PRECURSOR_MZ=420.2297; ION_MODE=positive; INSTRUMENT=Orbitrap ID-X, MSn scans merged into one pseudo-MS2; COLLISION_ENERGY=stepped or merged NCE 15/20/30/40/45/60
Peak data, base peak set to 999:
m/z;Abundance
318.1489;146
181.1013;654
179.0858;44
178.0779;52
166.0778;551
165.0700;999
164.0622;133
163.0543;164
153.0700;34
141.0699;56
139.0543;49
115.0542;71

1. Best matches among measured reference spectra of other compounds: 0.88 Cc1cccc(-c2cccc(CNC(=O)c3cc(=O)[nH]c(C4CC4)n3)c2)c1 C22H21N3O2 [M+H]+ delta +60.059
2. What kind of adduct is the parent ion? [M+H]+
3. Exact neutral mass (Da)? 419.2209
4. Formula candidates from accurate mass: C22H36ClF2NS (-0.2 ppm), C13H33N5O10 (-0.8 ppm), C20H32F3N3OS (+1.4 ppm), C12H31F2N9O3S (-3.4 ppm), C25H29N3O3 (+3.7 ppm); 42 CHNOPSFCl formulas within 5 ppm
5. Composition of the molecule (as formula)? C25H29N3O3
6. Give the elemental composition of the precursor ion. C25H30N3O3+
7. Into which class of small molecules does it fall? Benzenoids > Benzene and substituted derivatives > Biphenyls and derivatives
8. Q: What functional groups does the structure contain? amide; methoxy; secondary amine; benzene ring; pyridine
9. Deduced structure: COc1nc(OCc2cccc(-c3ccccc3)c2C)ccc1CNCCNC(C)=O
